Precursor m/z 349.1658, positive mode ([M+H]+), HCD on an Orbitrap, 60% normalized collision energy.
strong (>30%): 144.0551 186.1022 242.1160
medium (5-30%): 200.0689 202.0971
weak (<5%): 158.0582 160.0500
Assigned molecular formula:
C20H20N4O2
Can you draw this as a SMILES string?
c1ccc(OCc2nc(-c3ccc4c(c3)ncn4CCC)no2)cc1C
Molecule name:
5-{5-[(3-METHYLPHENOXY)METHYL]-1,2,4-OXADIAZOL-3-YL}-1-PROPYL-1H-1,3-BENZODIAZOLE
